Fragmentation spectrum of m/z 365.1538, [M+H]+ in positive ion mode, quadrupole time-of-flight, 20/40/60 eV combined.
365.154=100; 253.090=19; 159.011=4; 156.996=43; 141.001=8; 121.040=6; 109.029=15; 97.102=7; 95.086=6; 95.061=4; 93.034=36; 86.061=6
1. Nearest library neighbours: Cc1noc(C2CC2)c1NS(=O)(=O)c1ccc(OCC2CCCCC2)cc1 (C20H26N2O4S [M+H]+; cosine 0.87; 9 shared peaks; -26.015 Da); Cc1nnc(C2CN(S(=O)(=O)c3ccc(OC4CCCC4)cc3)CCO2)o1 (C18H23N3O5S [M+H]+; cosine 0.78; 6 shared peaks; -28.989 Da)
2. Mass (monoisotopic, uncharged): 364.1457
3. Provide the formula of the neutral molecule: C18H24N2O4S
4. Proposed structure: Cc1noc(NS(=O)(=O)c2ccc(OCC3CCCCC3)cc2)c1C
